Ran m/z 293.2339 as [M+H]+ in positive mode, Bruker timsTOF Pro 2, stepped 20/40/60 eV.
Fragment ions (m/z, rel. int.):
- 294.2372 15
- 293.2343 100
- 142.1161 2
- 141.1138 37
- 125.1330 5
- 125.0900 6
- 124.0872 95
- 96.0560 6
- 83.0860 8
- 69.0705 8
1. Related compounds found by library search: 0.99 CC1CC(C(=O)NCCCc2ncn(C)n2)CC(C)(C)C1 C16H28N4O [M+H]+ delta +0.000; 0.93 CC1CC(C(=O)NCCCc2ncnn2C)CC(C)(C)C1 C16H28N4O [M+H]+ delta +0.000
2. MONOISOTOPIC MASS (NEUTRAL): 292.2263
3. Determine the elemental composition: C16H28N4O
4. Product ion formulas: 141.1138 C6H13N4+, 124.0872 C6H10N3+, 69.0705 C5H9+
5. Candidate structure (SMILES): Cc1nc(CCCNC(=O)C2CCC(C(C)C)CC2)n[nH]1
